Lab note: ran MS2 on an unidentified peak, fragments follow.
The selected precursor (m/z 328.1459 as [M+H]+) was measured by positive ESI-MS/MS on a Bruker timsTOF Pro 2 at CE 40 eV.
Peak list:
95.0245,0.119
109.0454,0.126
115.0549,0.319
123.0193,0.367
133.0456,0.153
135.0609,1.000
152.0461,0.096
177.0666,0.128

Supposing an [M+H]+ ion, M works out to 328.1459 - 1.0073 = 327.1386 Da.
Formula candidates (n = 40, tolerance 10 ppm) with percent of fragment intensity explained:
C18H18FN3O2 +1.0 ppm, 100%
C15H19F2N3O3 -2.5 ppm, 100%
C13H19ClFN7 +3.6 ppm, 74%
C15H22FN3O2S -9.3 ppm, 100%
Equal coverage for C18H18FN3O2 and C15H19F2N3O3 in the MS/MS; the formula we report is C18H18FN3O2 (+1.0 ppm, RDBE 11).
Breaking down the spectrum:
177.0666 C9H9N2O2+, loss of C9H10FN
152.0461 C6H6N3O2+, loss of C12H13F
135.0609 C9H8F+, loss of C9H11N3O2
133.0456 C9H6F+, loss of C9H13N3O2
123.0193 C5H3N2O2+, loss of C13H16FN
109.0454 C7H6F+, loss of C11H13N3O2; fluorobenzyl
95.0245 C4H3N2O+, loss of C14H16FNO
Correct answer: O=C(c1cnc(OCC2CC2)cn1)N1CCC1c1ccccc1F with formula C18H18FN3O2
